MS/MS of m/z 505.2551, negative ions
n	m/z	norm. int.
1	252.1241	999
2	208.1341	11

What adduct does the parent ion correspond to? [2M-H]-
Candidate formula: C13H19NO4
In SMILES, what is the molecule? O=C(O)C1CCCN(C(=O)C2CC3CCC2O3)C1
Instrument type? Bruker timsTOF Pro 2
Energy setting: 20 eV
Collision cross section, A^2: 220.5
